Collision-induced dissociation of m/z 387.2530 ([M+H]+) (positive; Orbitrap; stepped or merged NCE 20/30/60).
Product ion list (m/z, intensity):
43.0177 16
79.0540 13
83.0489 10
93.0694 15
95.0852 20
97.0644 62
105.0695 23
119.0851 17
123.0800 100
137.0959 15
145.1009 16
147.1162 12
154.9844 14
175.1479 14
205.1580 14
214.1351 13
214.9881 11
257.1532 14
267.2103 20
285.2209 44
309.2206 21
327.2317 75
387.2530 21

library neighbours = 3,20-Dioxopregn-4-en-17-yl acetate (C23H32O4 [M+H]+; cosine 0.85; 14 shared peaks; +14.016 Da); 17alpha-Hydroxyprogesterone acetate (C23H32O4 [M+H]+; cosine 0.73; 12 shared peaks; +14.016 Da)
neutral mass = 386.2457
candidate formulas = C24H34O4 (0.0 ppm), C19H34F4O3 (+3.4 ppm), C14H35FN6O3S (-4.7 ppm); 20 CHNOPSFCl formulas within 5 ppm
formula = C24H34O4
precursor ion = C24H35O4+
rdbe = 8
groups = ester; ketone; steroid-type tetracycle
smiles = CC(=O)OC1(C(C)=O)CCC2C3CC(C)C4=CC(=O)CCC4(C)C3CCC21C
name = Medroxyprogesterone Acetate,(S)
